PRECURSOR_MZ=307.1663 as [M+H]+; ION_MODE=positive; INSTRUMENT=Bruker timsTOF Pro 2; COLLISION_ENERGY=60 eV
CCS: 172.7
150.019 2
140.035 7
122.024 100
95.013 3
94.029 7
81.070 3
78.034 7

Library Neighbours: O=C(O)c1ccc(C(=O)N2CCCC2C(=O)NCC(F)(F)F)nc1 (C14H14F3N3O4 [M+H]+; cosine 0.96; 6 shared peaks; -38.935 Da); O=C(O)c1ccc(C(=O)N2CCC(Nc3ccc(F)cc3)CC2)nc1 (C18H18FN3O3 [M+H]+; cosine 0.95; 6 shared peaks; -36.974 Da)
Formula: C16H22N2O4
Precursor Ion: C16H23N2O4+
Smiles: CC(C)(CNC(=O)c1ccc(C(=O)O)cn1)C1CCCCO1
